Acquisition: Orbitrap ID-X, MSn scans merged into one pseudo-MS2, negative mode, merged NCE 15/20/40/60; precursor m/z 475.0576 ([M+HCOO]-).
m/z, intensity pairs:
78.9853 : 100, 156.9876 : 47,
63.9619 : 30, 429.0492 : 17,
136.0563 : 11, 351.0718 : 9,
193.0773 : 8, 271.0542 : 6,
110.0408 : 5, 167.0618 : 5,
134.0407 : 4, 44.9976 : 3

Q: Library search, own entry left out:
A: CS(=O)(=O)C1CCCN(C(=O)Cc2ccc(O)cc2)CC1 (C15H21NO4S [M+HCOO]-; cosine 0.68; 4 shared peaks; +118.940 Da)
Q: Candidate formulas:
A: C18H20ClFN2O3S2 (+1.4 ppm), C14H19FO12S (+3.0 ppm), C16H17ClF2N6S2 (-4.4 ppm), C16H12Cl2N10O (+5.0 ppm); 169 CHNOPSFCl formulas within 5 ppm
Q: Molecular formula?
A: C18H20ClFN2O3S2
Q: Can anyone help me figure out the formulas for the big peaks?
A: 136.0563 C8H7FN-; 134.0407 C8H5FN-; 110.0408 C6H5FN-; 78.9853 CH3O2S-; 63.9619 O2S-
Q: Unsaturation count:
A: 9
Q: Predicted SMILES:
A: CS(=O)(=O)N(CC(=O)NCCSCc1cccc(Cl)c1)c1ccc(F)cc1
